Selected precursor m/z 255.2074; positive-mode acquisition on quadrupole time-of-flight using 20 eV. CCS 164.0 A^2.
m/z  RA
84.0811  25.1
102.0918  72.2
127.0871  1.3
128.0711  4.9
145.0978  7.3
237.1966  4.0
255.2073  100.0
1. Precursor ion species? [M+H]+
2. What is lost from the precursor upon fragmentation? H2O (water) to 237.1966
3. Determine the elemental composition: C14H26N2O2
4. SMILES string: N(C(=O)N1CCCC(O)C1)C1CCCC(C)CC1
